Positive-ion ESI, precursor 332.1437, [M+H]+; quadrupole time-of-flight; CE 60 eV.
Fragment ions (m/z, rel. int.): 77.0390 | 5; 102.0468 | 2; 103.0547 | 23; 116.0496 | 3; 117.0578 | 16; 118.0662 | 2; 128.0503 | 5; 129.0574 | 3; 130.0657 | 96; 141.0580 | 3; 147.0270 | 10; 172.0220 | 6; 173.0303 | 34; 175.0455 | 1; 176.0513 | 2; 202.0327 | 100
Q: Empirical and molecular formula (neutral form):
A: C17H21N3O2S
Q: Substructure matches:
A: amide; alcohol; tertiary amine; pyridine; pyrrolidine; thiophene
Q: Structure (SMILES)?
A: c1cc(C(=O)N2CC(O)C(N(C)C)C2)sc1-c1ccncc1C
Q: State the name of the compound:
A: (3S,4S)-4-(dimethylamino)-1-[5-(3-methylpyridin-4-yl)thiophene-2-carbonyl]pyrrolidin-3-ol
